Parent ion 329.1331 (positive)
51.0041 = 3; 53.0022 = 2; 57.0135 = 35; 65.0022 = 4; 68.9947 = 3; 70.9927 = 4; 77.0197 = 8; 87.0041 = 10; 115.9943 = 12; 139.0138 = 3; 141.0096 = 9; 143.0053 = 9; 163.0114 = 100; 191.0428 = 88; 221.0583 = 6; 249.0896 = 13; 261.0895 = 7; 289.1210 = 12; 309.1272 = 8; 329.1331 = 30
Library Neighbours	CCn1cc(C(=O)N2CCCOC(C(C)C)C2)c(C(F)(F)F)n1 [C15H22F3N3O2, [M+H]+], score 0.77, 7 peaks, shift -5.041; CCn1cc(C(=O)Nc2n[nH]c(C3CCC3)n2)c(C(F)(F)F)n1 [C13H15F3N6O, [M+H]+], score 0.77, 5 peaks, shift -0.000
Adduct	[M+H]+
Candidate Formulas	C13H15F3N6O (-0.4 ppm), C13H23F3N2S2 (+1.1 ppm), C26H16 (+1.9 ppm), C10H16F4N6O2 (-3.8 ppm), C13H26FO4PS (-4.6 ppm); 27 CHNOPSFCl formulas within 5 ppm
Formula	C13H15F3N6O
Fragments	249.0896 C10H10FN6O+, 191.0428 C7H6F3N2O+, 163.0114 C5H2F3N2O+
Smiles	CCn1cc(C(=O)Nc2nnc(C)n2C2CC2)c(C(F)(F)F)n1
Instrument	Orbitrap ID-X, MSn scans merged into one pseudo-MS2
Collision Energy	merged NCE 20/30/40/45/60
